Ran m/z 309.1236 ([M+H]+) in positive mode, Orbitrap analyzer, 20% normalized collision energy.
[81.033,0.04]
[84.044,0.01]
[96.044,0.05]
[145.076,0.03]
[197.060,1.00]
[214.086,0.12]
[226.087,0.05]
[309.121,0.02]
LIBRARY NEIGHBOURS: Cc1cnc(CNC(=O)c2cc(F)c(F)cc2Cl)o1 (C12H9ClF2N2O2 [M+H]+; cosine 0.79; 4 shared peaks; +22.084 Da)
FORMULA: C18H16N2O3
NAME: N-((5-methylisoxazol-4-yl)methyl)-4-phenoxybenzamide
SMILES: Cc1oncc1CNC(=O)c1ccc(Oc2ccccc2)cc1
